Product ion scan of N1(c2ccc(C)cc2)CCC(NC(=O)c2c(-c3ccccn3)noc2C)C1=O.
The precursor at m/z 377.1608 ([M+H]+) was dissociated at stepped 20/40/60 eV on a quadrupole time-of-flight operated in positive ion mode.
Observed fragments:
-----
[78.035, 11] [C5H4N+]
[117.047, 9] [C7H5N2+]
[120.082, 2] [C8H10N+]
[145.041, 33] [C8H5N2O+]
[159.057, 3] [C9H7N2O+]
[174.092, 5] [C11H12NO+]
[187.051, 100] [C10H7N2O2+]
[377.161, 41] [C21H21N4O3+]
-----
